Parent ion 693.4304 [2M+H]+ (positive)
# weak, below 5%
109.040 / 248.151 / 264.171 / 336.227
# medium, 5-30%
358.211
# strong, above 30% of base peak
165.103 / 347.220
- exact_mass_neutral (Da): 346.2117
- Which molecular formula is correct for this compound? C17H26N6O2
- Peak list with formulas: 347.220 C17H27N6O2+, 165.103 C9H13N2O+
- Which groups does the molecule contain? amide; methoxy; pyrrolidine; pyrazole
- Molecular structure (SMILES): COC1CC(c2nncn2C)N(C(=O)c2cnn(CC(C)C)c2C)C1
- Which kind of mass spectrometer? Bruker timsTOF Pro 2
- Collision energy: stepped 20/40/60 eV
- Collision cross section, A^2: 259.9
